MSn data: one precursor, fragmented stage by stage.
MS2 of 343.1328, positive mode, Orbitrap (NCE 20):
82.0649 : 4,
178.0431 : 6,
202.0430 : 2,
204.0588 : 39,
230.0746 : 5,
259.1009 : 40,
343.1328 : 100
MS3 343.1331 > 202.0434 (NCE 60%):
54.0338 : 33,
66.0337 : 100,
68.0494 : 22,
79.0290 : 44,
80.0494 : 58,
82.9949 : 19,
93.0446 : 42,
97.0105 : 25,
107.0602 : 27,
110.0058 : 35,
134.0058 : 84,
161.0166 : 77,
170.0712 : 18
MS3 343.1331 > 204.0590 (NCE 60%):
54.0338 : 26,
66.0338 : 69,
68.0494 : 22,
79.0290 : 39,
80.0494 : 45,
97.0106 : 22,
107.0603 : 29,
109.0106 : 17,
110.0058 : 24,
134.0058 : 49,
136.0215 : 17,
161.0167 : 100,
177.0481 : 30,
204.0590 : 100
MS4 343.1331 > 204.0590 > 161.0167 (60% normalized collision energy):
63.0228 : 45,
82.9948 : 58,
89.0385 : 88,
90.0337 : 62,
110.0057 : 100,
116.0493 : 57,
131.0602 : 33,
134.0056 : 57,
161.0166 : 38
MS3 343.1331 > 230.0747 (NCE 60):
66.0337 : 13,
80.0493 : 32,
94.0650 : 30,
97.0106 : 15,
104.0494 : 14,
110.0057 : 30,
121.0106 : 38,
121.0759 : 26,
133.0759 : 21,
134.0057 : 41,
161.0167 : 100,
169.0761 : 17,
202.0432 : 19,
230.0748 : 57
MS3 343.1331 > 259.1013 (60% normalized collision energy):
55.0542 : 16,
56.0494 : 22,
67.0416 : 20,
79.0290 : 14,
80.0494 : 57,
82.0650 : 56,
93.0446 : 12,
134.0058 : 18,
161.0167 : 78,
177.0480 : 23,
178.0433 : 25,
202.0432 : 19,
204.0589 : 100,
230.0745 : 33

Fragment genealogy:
C16H19N6OS+ -(C6H11N3O)-> C10H8N3S+
C16H19N6OS+ -(C6H9N3O)-> C10H10N3S+ -(C2H5N)-> C8H5N2S+
C16H19N6OS+ -(C4H7N3O)-> C12H12N3S+
C16H19N6OS+ -(C3H4N2O)-> C13H15N4S+
Which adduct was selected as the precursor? [M+H]+
Chemical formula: C16H18N6OS
Propose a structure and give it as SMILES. Cc1nc(CN2CCN(c3ccc(-c4cccs4)nn3)CC2)no1
